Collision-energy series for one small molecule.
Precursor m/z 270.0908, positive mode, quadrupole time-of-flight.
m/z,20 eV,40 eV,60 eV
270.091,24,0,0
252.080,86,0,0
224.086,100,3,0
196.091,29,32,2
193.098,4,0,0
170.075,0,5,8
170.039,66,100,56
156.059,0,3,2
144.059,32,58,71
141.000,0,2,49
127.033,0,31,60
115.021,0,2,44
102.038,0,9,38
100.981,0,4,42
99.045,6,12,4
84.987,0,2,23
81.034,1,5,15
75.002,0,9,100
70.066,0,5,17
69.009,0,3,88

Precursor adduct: [M+H]+. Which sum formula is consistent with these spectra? C11H15N3O3S. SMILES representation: CCCc1nnc(NC(=O)C2CCC2C(=O)O)s1.
